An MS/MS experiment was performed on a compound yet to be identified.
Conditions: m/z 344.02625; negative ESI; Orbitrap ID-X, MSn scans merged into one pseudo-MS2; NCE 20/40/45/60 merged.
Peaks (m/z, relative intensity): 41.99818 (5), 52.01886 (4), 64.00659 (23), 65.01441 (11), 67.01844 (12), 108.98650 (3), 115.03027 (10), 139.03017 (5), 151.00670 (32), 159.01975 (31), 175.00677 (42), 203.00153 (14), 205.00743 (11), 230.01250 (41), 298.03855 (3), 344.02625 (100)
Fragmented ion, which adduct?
[M-H]-
Computed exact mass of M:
345.0339
Precursor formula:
C16H11ClN3O2S-
What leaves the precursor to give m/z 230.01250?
C5H6OS
What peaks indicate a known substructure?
41.99818 = cyanate
So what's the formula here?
C16H12ClN3O2S
Elucidated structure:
c1(NC(=O)c2ccco2)c2c(nn1-c1cccc(Cl)c1)CSC2
